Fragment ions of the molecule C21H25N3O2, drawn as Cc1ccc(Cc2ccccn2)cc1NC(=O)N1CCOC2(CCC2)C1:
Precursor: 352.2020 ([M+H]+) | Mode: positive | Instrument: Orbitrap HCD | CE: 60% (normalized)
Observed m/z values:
large (above 30% of base peak) | 110.060,225.102
medium (5-30%) | 44.049,65.038,67.054,84.081,92.049,100.076,128.107
small (below 5%) | 55.054,56.049,72.081,82.065,110.097,142.065,210.079
